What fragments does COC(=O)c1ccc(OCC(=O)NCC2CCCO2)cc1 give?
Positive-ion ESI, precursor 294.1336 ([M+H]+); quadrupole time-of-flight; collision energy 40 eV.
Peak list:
# Ion m/z | Abundance | label
135.045 | 100 | C8H7O2+
165.055 | 90 | C9H9O3+
91.055 | 51 | C7H7+
85.065 | 45 | C5H9O+
103.018 | 39 | C7H3O+
121.028 | 37 | C7H5O2+
77.039 | 27 | C6H5+
163.050 | 25 | 
67.055 | 24 | C5H7+
137.060 | 23 | C8H9O2+
105.034 | 18 | C7H5O+
109.065 | 17 | C7H9O+
Ion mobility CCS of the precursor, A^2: 175.6
